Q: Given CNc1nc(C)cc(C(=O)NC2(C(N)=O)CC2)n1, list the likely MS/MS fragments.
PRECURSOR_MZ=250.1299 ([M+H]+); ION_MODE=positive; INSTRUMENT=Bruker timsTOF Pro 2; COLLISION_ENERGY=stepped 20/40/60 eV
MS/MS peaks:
81.046 10
95.061 26
122.072 44
123.080 32
149.072 5
149.083 2
151.075 5
164.083 6
177.077 2
177.115 2
191.094 7
205.109 100
233.104 50
250.130 24
